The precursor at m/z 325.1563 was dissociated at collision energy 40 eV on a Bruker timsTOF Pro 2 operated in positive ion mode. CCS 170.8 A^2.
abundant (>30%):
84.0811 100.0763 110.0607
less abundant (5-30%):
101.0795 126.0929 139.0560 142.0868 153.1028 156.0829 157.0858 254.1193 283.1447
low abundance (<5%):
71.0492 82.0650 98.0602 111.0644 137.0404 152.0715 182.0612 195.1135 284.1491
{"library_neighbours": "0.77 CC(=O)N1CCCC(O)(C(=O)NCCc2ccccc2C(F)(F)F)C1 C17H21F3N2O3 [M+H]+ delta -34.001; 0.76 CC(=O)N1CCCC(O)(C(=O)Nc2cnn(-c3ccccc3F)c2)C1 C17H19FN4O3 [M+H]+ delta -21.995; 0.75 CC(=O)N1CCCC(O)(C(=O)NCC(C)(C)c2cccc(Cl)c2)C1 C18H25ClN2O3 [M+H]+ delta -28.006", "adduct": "[M+H]+", "neutral_mass": "324.1485", "candidate_formulas": "C16H21FN2O4 (+1.5 ppm), C11H22ClFN6O2 (+4.1 ppm), C7H20F4N8S (+6.9 ppm), C24H20O (-7.4 ppm), C13H25FN2O4S (-8.9 ppm); 41 CHNOPSFCl formulas within 10 ppm", "formula": "C16H21FN2O4", "diagnostic_ions": "84.0811 = tetrahydropyridinium (piperidine type)", "smiles": "CC(=O)N1CCCC(O)(C(=O)NCCOc2cccc(F)c2)C1", "name": "1-acetyl-N-[2-(3-fluorophenoxy)ethyl]-3-hydroxypiperidine-3-carboxamide"}
